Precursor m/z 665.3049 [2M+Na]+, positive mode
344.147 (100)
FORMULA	C17H23NO5
PRECURSOR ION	C34H46N2NaO10+
INSTRUMENT	Bruker timsTOF Pro 2
COLLISION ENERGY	40 eV
CCS	242.5
